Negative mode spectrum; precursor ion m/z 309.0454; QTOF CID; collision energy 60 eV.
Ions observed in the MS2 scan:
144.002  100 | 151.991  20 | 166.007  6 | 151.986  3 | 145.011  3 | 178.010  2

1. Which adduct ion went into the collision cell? [M-H]-
2. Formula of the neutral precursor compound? C14H12ClFN2O3
3. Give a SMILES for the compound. O=C(CCNC(=O)c1ccco1)Nc1cccc(Cl)c1F
